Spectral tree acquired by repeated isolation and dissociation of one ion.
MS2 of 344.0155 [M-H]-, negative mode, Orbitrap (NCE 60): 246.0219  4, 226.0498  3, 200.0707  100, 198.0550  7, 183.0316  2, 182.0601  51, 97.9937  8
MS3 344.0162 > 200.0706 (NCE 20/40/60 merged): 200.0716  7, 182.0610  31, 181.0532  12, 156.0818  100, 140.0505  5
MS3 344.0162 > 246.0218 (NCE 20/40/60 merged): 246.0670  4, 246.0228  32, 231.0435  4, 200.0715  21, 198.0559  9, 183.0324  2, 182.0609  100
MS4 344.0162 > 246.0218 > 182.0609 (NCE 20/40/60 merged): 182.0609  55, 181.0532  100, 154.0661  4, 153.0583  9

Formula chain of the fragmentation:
C15H10N3O3S2- -(C3H2N2S)-> C12H8NO3S- -(O2S)-> C12H8NO-
1. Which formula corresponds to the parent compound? C15H11N3O3S2
2. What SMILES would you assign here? O=S(=O)(Nc1nccs1)c1ccc2c3c(cccc13)C(=O)N2C
3. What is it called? 1-methyl-2-oxo-N-(1,3-thiazol-2-yl)-1,2-dihydrobenzo[cd]indole-6-sulfonamide
